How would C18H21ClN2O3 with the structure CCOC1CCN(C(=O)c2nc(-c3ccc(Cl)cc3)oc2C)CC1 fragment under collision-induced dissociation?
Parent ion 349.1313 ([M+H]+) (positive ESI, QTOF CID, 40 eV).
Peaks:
150.011 (40, C8H5ClN+), 178.006 (12, C9H5ClNO+), 192.022 (18, C10H7ClNO+), 220.017 (100, C11H7ClNO2+), 238.027 (4)
Collision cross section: 186.1
